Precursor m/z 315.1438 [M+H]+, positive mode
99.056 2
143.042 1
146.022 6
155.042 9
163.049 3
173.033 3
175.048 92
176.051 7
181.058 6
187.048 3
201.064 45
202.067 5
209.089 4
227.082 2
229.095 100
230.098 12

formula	C14H17F3N4O
fragments	229.095 C11H12F3N2+, 201.064 C9H8F3N2+, 175.048 C7H6F3N2+
smiles	O=C1NCCN1C1CCCN(c2cccc(C(F)(F)F)n2)C1
instrument	Bruker timsTOF Pro 2
collision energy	40 eV
ccs	163.9
